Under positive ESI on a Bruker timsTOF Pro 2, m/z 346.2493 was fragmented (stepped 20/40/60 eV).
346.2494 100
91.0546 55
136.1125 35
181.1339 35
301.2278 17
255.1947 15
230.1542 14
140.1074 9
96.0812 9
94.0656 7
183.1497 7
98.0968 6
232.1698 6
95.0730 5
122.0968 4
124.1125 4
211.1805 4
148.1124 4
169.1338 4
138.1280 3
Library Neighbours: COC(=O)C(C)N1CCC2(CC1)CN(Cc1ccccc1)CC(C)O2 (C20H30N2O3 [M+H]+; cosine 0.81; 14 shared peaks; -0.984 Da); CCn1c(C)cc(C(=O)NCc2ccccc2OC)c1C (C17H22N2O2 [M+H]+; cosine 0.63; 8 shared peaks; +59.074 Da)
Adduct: [M+H]+
Candidate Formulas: C13H31N9S (-0.8 ppm), C20H31N3O2 (+1.1 ppm), C15H32ClN7 (+3.6 ppm), C17H35N3O2S (-8.6 ppm), C15H29F2N7 (-9.3 ppm); 13 CHNOPSFCl formulas within 10 ppm
Formula: C20H31N3O2
Smiles: CCC(C(N)=O)N1CCC2(CC1)CN(Cc1ccccc1)CC(C)O2
